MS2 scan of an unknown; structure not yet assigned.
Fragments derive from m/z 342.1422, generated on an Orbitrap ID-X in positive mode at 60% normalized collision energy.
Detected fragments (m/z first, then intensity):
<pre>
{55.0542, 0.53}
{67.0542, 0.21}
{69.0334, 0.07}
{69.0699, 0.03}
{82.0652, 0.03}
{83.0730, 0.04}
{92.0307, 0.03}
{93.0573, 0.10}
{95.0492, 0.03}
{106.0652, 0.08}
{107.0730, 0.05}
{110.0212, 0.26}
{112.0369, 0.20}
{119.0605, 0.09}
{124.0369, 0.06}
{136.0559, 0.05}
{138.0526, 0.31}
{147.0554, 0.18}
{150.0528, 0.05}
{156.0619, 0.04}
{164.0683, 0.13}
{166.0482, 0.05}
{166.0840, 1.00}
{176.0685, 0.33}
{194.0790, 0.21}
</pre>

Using [M+H]+, the arithmetic 342.1422 - 1.0073 gives 341.1349 Da for M.
Formula: C16H18F3N3O2, -0.6 ppm, RDBE 8 (one of 30 candidates at 5 ppm).
Given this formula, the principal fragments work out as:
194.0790 C8H11F3NO+, loss of C8H8N2O
176.0685 C8H9F3N+, loss of C8H10N2O2
166.0840 C7H11F3N+, loss of C9H8N2O2
147.0554 C8H7N2O+, loss of C8H12F3NO
138.0526 C5H7F3N+, loss of C11H12N2O2
112.0369 C3H5F3N+, loss of C13H14N2O2
110.0212 C3H3F3N+, loss of C13H16N2O2
67.0542 C5H7+, loss of C11H12F3N3O2
55.0542 C4H7+, loss of C12H12F3N3O2
Answer: C16H18F3N3O2, C(=O)(C1CCN(CC(F)(F)F)CC1)N1CC(=O)Nc2ccccc21
